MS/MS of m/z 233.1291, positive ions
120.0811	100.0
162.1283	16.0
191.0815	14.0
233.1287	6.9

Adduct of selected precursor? [M+H-NH3]+. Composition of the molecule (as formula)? C13H19N3O2. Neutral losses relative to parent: C3H6 (propene) to 191.0815. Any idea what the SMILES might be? Cc1ccccc1N(CC(=O)NC(N)=O)C(C)C. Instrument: Bruker timsTOF Pro 2. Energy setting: 20 eV. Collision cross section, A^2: 151.3.
